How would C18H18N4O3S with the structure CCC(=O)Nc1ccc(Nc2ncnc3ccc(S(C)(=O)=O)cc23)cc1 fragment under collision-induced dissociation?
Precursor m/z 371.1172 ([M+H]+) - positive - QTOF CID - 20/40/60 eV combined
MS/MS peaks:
above 30% of base peak: [236.1061; 371.1183]
5-30%: [221.0866; 235.0999; 248.1198; 263.0949; 291.1254; 315.0920]
